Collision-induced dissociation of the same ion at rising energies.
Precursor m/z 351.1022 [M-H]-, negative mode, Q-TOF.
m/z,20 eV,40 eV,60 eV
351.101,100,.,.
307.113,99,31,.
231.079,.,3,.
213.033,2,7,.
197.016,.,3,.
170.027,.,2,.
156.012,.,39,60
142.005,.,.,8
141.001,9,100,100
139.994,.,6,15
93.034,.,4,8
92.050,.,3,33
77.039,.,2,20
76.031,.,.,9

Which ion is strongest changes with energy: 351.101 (C16H19N2O5S-) at the low end, 141.001 (C6H5O2S-) at the high end.
1. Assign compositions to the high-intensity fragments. 307.113 C15H19N2O3S-; 156.012 C6H6NO2S-; 141.001 C6H5O2S-; 139.994 C6H4O2S-; 92.050 C6H6N-; 77.039 C6H5-
2. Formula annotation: C16H20N2O5S
3. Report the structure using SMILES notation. O=C(O)c1ccc(S(=O)(=O)NCC(=O)N2CC3CCCC3C2)cc1
